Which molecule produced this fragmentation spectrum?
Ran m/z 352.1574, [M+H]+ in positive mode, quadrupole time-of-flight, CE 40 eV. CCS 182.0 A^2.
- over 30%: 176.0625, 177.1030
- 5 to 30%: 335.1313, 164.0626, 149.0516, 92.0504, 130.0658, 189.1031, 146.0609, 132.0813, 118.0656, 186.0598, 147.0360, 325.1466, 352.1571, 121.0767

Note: [M+H]+ assumed; M = 352.1574 - 1.0073 = 351.1501 Da.
Elemental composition C19H18FN5O (+1.7 ppm, RDBE 13), picked from 54 formulas within 10 ppm.
Candidate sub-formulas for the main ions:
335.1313 C19H16FN4O+, loss of ammonia (H3N)
189.1031 C11H13N2O+, loss of C8H6FN3
177.1030 C10H13N2O+, loss of C9H6FN3
176.0625 C9H7FN3+, loss of C10H12N2O
164.0626 C8H7FN3+, loss of C11H12N2O
149.0516 C8H6FN2+, loss of C11H13N3O
146.0609 C9H8NO+, loss of C10H11FN4
132.0813 C9H10N+, loss of C10H9FN4O
118.0656 C8H8N+, loss of C11H11FN4O
Substructures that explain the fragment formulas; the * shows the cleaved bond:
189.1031 *CC1CC(=O)N(C)C1c1cccnc1
177.1030 *C1CC(=O)N(C)C1c1cccnc1
176.0625 *CNc1ncnc2ccc(F)cc12
164.0626 *Nc1ncnc2ccc(F)cc12
Best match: CN1C(=O)CC(CNc2ncnc3ccc(F)cc23)C1c1cccnc1 [C19H18FN5O]
Stereochemical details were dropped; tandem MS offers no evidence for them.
